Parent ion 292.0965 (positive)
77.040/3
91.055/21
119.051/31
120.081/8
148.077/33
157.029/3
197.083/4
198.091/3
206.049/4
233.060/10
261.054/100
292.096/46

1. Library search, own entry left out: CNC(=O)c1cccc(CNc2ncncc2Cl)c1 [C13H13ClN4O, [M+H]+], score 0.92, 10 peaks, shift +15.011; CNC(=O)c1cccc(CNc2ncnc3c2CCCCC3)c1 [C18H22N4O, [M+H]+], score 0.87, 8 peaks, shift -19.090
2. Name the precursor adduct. [M+H]+
3. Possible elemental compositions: C13H14ClN5O (+1.8 ppm), C8H19F2N3O2S2 (+1.9 ppm), C11H13N7OS (-3.5 ppm), C10H14FN3O6 (+8.8 ppm), C14H17N3S2 (+9.7 ppm); 44 CHNOPSFCl formulas within 10 ppm
4. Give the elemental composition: C13H14ClN5O
5. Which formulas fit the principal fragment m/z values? 261.054 C12H10ClN4O+, 233.060 C11H10ClN4+, 148.077 C9H10NO+, 119.051 C8H7O+, 91.055 C7H7+
6. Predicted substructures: amide; benzene ring; pyrimidine; aryl chloride
7. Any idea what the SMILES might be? CNC(=O)c1cccc(CNc2ncnc(N)c2Cl)c1
8. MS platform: Bruker timsTOF Pro 2
9. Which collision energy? 20/40/60 eV combined
10. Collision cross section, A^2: 166.1
